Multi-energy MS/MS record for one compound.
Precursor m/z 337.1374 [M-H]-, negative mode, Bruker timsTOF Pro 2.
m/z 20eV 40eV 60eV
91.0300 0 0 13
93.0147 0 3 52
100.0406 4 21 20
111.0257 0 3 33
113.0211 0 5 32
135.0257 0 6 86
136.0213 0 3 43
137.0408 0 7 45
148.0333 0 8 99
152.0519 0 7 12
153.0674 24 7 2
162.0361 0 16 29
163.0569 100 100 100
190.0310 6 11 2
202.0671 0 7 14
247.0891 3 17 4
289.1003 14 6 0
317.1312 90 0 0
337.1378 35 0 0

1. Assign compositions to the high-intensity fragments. 317.1312 C17H18FN2O3-, 289.1003 C15H14FN2O3-, 247.0891 C13H12FN2O2-, 202.0671 C12H9FNO-, 162.0361 C9H5FNO-, 153.0674 C7H9N2O2-, 113.0211 C6H3F2-, 100.0406 C4H6NO2-
2. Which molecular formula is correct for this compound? C17H20F2N2O3
3. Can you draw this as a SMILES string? CC(=O)N1CC(O)CC1C(=O)NC1(c2ccc(F)cc2F)CCC1
